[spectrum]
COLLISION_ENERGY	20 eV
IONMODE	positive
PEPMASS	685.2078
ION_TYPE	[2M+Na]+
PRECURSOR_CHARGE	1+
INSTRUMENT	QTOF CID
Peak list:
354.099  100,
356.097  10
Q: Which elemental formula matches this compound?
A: C14H21NO6S
Q: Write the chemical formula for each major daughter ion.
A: 354.099 C14H21NNaO6S+
